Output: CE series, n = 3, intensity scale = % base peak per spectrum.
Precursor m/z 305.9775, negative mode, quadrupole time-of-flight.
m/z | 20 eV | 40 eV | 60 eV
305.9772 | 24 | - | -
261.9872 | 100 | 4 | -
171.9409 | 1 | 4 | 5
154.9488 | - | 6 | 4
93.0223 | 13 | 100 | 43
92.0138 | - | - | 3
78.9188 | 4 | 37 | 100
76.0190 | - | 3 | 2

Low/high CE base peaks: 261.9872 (C12H9BrNO-) / 78.9188 (Br-).
{"adduct": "[M-H]-", "fragments": "261.9872 C12H9BrNO-; 93.0223 C5H3NO-; 78.9188 Br-", "formula": "C13H10BrNO3", "smiles": "O=C(O)c1ccc(OCc2ccc(Br)cc2)nc1"}
